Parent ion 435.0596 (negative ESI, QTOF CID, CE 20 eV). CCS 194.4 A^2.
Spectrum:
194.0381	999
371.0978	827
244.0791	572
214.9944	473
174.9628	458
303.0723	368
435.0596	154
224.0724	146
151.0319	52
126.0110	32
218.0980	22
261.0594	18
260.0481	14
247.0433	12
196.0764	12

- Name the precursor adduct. [M-H]-
- Write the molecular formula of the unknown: C20H18ClFN2O4S
- Enter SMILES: O=C1CC(NC(=O)C2(S(=O)(=O)c3ccc(Cl)cc3)CC2)CN1c1ccccc1F
